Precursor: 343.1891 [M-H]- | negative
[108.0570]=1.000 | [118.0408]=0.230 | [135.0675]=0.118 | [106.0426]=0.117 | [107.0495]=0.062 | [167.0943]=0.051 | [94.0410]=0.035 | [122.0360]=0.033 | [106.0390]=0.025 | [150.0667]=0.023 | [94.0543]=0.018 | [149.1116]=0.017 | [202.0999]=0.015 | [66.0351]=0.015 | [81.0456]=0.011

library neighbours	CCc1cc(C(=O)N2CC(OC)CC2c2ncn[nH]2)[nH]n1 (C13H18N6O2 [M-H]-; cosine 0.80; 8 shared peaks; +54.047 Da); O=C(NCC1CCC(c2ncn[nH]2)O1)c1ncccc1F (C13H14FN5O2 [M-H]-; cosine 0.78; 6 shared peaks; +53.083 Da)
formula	C17H24N6O2
fragments	135.0675 C6H7N4-, 118.0408 C6H4N3-, 108.0570 C5H6N3-
rdbe	9
groups	amide; methoxy; pyrrolidine; pyrazole
smiles	COC1CC(c2ncn[nH]2)N(C(=O)c2cnn(C3CCCC3)c2C)C1
instrument	Bruker timsTOF Pro 2
collision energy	60 eV
ccs	183.6
